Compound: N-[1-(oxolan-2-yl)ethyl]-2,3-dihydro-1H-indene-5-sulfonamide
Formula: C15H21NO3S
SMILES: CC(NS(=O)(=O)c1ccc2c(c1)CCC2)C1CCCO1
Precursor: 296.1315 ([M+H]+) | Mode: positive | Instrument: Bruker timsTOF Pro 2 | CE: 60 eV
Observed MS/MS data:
ProductMz = 117.0702, 115.0546, 99.0810, 91.0545, 81.0702, 79.0539, 77.0390, 70.0651
Height = 0.321, 1.000, 0.037, 0.681, 0.033, 0.036, 0.021, 0.026
label = C9H9+, C9H7+, C6H11O+, C7H7+, C6H9+, C6H7+, C6H5+, C4H8N+
